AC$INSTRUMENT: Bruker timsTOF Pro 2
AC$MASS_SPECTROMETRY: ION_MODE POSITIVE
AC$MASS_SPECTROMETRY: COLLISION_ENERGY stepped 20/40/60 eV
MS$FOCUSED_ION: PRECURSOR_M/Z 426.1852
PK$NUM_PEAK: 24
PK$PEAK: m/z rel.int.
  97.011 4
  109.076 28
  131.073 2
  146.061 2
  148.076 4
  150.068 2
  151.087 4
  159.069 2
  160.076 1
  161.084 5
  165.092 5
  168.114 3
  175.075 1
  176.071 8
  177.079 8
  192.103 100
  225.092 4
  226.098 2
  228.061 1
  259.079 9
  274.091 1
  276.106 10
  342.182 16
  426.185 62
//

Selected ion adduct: [M+H]+
Neutral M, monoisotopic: 425.1773
Which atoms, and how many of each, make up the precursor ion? C23H28N3O3S+
Label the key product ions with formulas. 342.182 C19H24N3O3+, 276.106 C15H18NO2S+, 259.079 C15H15O2S+, 192.103 C11H14NO2+, 177.079 C10H11NO2+, 176.071 C10H10NO2+, 161.084 C10H11NO+, 109.076 C6H9N2+
What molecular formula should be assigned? C23H27N3O3S
What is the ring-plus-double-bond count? 12
Which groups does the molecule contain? amide; methoxy; benzene ring; thiophene; pyrazole
Assigned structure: COc1cc2c(cc1OC)C(c1cccs1)N(C(=O)CCc1cn(C)nc1C)CC2
